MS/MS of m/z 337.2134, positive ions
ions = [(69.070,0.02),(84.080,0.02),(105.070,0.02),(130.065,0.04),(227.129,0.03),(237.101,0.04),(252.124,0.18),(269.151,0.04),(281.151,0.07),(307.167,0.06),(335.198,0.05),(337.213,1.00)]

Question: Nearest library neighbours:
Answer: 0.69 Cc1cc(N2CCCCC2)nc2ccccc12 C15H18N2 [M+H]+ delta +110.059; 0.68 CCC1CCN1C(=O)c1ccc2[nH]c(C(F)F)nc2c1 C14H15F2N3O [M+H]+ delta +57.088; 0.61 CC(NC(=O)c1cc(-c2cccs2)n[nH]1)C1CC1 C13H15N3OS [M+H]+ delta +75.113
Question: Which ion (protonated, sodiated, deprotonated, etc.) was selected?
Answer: [M+H]+
Question: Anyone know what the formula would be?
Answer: C19H24N6
Question: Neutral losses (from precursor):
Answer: C5H11N (piperidine) to 252.124
Question: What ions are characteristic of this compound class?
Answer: 84.080 = tetrahydropyridinium (piperidine type)
Question: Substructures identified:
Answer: aniline nitrogen; benzene ring; piperidine; pyrazole; pyrimidine
Question: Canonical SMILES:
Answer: Cc1ccc(Nc2nc(N3CCCCC3)nc3c2cnn3C)c(C)c1
Question: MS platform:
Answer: Orbitrap ID-X
Question: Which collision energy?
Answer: stepped or merged NCE 20/60
